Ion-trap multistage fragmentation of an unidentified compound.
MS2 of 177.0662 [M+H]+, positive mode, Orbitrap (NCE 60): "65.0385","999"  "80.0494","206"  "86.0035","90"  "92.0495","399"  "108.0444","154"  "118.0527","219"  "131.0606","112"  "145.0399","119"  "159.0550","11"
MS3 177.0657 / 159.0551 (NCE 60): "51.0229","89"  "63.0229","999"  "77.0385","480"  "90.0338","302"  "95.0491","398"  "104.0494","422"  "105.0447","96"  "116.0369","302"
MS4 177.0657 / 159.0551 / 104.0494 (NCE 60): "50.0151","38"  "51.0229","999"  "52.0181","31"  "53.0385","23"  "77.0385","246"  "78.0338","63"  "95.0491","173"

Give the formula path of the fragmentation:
C9H9N2O2+, minus H2O gives C9H7N2O+, minus C2HNO gives C7H6N+
- Which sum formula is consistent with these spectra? C9H8N2O2
- Structure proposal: c1(C)[nH]nc2ccc(C(=O)O)cc12
- Chemical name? 3-Methyl-1H-indazole-5-carboxylic acid
